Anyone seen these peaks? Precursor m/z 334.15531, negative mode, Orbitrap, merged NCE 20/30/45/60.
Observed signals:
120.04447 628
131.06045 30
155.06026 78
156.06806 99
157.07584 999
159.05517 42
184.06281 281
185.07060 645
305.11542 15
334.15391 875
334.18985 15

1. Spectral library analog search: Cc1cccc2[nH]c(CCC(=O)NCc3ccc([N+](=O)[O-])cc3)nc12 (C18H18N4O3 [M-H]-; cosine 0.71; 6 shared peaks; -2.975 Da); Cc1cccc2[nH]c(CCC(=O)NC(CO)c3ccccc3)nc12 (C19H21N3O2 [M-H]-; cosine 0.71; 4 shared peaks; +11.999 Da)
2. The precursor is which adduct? [M-H]-
3. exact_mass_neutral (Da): 335.1634
4. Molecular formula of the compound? C20H21N3O2
5. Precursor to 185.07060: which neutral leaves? C9H11NO
6. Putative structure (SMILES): CCOc1ccc(N2CC(c3nc4ccc(C)cc4[nH]3)CC2=O)cc1
